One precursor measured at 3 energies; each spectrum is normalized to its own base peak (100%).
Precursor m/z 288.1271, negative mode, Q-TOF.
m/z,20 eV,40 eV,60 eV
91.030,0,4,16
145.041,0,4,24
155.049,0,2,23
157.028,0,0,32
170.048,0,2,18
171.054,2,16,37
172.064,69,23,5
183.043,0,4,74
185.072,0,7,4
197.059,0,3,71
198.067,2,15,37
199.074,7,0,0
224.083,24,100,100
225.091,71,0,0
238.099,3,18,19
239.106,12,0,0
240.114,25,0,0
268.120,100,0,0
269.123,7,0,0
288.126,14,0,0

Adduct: [M-H]-
Fragments: 268.120 C14H14N5O-
Formula: C14H16FN5O
Smiles: CC(C)C(=O)Nc1cc(-n2nnnc2C2CC2)ccc1F
